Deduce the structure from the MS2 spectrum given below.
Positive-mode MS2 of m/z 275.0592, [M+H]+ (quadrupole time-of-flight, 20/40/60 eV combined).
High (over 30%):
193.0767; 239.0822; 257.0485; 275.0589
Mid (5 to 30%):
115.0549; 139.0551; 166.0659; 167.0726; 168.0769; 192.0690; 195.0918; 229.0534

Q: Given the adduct [M+H]+, what is the neutral mass? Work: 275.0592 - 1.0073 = 274.0519 Da.
Filtering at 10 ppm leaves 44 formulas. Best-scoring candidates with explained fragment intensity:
C14H11ClN2O2 +3.7 ppm, 92%
C13H11N2O3P +4.4 ppm, 65%
C6H15ClN4O4S +6.1 ppm, 92%
C10H15N2O3PS -7.9 ppm, 46%
Coverage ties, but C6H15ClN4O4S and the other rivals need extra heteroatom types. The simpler C14H11ClN2O2 is right (+3.7 ppm; RDBE 10).
Consistent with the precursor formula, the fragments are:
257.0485 C14H10ClN2O+, loss of water (H2O)
239.0822 C14H11N2O2+, loss of hydrogen chloride (ClH)
229.0534 C13H10ClN2+, loss of formic acid (or H2O + CO) (CH2O2)
195.0918 C13H11N2+, loss of CHClO2
193.0767 C13H9N2+, loss of CH3ClO2
192.0690 C13H8N2+, loss of CH4ClO2
115.0549 C9H7+, loss of C5H5ClN2O2
Annotation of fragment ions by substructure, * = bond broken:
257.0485 *C(=O)c1ccc(C=C(C)c2cnccn2)c(Cl)c1
239.0822 *c1cc(C(=O)O)ccc1C=C(C)c1cnccn1
229.0534 *c1ccc(C=C(C)c2cnccn2)c(Cl)c1
195.0918 *c1ccc(C=C(C)c2cnccn2)c(*)c1
We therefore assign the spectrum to C(C)(=Cc1ccc(C(=O)O)cc1Cl)c1cnccn1, a compound of formula C14H11ClN2O2.
